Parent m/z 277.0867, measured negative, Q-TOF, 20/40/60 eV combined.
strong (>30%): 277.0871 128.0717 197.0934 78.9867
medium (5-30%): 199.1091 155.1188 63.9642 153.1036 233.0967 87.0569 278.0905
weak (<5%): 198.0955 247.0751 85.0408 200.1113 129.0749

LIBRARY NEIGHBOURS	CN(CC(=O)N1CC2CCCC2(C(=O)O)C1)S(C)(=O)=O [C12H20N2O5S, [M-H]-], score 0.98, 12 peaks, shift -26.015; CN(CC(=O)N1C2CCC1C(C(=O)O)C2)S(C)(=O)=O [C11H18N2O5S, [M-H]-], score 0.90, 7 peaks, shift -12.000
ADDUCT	[M-H]-
CANDIDATE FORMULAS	C10H18N2O5S (+1.2 ppm), C9H16FN4O3P (-1.5 ppm), C10H18F4O2S (-8.6 ppm); 34 CHNOPSFCl formulas within 10 ppm
FORMULA	C10H18N2O5S
NEUTRAL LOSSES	CO2 (carbon dioxide) to 233.0967
SMILES	O=C(CN(C)S(C)(=O)=O)N1CCC(C)(C(=O)O)C1
